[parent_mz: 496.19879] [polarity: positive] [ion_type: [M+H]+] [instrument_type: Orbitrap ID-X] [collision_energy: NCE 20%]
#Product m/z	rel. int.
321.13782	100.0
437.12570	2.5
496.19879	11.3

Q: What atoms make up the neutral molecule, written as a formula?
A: C23H28F3N5O2S
Q: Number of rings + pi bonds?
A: 11
Q: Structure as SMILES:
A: CCCNC(=O)C1CCCN(c2ccc(SCC(=O)NCc3ccc(C(F)(F)F)cc3)nn2)C1
